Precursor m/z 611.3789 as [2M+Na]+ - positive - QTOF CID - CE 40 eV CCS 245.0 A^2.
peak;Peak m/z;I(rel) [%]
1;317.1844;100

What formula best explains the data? C16H26N2O3. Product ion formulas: 317.1844 C16H26N2NaO3+. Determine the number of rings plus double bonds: 5.
